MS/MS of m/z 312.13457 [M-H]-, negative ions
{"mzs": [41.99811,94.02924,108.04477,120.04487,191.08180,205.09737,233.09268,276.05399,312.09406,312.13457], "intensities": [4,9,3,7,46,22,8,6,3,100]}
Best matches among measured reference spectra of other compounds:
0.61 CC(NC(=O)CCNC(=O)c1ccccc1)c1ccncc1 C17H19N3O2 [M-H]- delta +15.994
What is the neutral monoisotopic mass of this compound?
313.1426
Formula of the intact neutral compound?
C17H19N3O3
Substructures:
amide; alcohol; pyridine
Structure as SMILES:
O=C(NCC(O)c1ccccn1)c1ccnc(OCC2CC2)c1
Instrument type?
Orbitrap ID-X
CE:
NCE 20%
